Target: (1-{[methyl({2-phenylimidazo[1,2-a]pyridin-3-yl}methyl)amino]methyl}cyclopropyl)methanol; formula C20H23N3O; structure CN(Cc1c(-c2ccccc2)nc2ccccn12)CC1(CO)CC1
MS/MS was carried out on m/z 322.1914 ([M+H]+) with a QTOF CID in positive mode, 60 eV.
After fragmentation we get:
78.0350:5[C5H4N+] 91.0554:9[C7H7+] 167.0738:5 168.0815:6 194.0841:4[C13H10N2+] 195.0922:100[C13H11N2+] 207.0921:6[C14H11N2+]
CCS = 177.7
